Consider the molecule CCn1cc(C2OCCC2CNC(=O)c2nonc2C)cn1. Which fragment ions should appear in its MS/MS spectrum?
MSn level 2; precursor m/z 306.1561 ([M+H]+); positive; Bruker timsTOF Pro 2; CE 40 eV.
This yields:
83.050  100 [C5H7O+]
97.077  34 [C5H9N2+]
109.077  44 [C6H9N2+]
149.108  38 [C9H13N2+]
161.108  28 [C10H13N2+]
167.119  45 [C9H15N2O+]
179.118  97 [C10H15N2O+]
222.125  48 [C11H16N3O2+]
Collision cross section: 173.3
